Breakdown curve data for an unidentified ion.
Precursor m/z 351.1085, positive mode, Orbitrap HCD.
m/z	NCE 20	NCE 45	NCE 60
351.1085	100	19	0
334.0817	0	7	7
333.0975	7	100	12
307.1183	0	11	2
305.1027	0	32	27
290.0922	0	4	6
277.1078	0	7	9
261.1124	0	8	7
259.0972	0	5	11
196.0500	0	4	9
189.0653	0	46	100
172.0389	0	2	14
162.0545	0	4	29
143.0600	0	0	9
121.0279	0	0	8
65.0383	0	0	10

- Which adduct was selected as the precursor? [M+H]+
- Predicted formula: C18H14N4O4
- Which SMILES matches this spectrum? c1cc(Nc2nccc(Nc3cccc(C(=O)O)c3)n2)ccc1C(=O)O
